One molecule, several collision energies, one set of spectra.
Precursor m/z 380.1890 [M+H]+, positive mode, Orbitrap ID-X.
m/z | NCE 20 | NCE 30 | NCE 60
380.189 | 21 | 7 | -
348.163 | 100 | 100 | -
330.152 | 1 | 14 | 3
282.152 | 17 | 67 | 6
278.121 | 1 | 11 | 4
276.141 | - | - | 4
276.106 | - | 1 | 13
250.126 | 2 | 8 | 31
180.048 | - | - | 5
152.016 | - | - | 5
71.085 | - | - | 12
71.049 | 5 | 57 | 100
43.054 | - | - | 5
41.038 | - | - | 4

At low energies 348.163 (C19H26NO3S+) dominates the spectrum; 71.049 (C4H7O+) does so at high energies.
Formula: C20H29NO4S
Class: Thiophene carboxylic acids and derivatives
Smiles: CCC(C)(C)C1CCc2c(sc(NC(=O)C3CCCO3)c2C(=O)OC)C1
